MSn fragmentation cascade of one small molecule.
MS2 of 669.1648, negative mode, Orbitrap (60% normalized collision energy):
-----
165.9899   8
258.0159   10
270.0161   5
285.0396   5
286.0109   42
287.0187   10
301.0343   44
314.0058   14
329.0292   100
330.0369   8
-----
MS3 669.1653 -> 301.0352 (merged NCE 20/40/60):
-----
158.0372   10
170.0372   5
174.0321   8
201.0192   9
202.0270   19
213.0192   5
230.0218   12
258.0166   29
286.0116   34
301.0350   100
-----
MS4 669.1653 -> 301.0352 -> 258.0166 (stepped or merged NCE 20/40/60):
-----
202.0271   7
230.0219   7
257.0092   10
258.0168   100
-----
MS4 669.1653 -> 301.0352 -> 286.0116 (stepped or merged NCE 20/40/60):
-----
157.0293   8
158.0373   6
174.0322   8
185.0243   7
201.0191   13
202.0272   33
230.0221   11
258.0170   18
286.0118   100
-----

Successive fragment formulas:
C29H33O18- -(C14H24O11)-> C15H9O7- -(C2H3O)-> C13H6O6-
C29H33O18- -(C14H24O11)-> C15H9O7- -(CH3)-> C14H6O7-
ADDUCT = [M-H]-
FORMULA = C29H34O18
NP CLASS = Shikimates and Phenylpropanoids; Flavonoids; Flavonols
SMILES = COc1cc(-c2oc3c(OC)c(O)cc(O)c3c(=O)c2OC2OC(CO)C(O)C(O)C2OC2OC(CO)C(O)C(O)C2O)ccc1O
NAME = Limocitrin 3-O-sophoroside
